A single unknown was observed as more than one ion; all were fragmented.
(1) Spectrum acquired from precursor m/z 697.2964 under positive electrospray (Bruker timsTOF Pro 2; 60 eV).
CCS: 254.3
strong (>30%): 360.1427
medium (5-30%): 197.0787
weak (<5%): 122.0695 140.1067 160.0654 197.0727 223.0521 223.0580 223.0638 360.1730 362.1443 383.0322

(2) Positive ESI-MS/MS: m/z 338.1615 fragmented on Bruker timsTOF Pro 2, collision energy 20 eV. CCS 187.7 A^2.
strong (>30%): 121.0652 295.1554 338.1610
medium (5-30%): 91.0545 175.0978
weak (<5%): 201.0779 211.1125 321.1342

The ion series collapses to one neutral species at 337.1536 from 697.2964 as [2M+Na]+, 337.1542 from 338.1615 as [M+H]+.
Formula: C18H19N5O2
Fragments: from the [2M+Na]+ precursor, 360.1427 C18H19N5NaO2+
Smiles: COc1cccc(CNC(=O)Nc2ncn(Cc3ccccc3)n2)c1
